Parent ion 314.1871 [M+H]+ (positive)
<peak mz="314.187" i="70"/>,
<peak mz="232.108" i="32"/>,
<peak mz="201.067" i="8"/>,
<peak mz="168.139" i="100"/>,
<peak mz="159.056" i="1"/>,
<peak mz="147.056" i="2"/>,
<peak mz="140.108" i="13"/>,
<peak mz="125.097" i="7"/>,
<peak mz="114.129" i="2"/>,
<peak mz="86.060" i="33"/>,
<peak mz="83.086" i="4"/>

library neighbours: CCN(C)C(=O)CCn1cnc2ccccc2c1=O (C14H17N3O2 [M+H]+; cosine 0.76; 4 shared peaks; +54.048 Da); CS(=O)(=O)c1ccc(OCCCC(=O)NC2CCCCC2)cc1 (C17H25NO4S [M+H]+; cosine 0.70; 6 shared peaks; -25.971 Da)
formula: C18H23N3O2
precursor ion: C18H24N3O2+
smiles: CC(N(C)C(=O)CCn1ncc(=O)c2ccccc21)C1(C)CC1
instrument: Bruker timsTOF Pro 2
collision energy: 20 eV
ccs: 176.6
